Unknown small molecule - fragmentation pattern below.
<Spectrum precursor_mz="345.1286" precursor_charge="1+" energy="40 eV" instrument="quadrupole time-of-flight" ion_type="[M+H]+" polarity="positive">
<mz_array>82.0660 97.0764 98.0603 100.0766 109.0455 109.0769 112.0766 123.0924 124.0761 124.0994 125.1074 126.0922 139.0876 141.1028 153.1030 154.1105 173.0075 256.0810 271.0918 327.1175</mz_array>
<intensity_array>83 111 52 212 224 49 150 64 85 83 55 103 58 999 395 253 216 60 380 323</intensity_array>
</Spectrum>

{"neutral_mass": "344.1206", "neutral_losses": "H2O (water) to 327.1175; C3H6O2 (C3H6O2 (methyl acetate or propionic acid)) to 271.0918", "diagnostic_ions": "109.0455 = fluorobenzyl, 100.0766 = methylene-morpholinium", "formula": "C15H21FN2O4S", "smiles": "C1CN2CCN(S(=O)(=O)c3ccc(F)cc3C)CC2(CO)CO1", "name": "[8-(4-fluoro-2-methylbenzenesulfonyl)-octahydropyrazino[2,1-c][1,4]oxazin-9a-yl]methanol"}
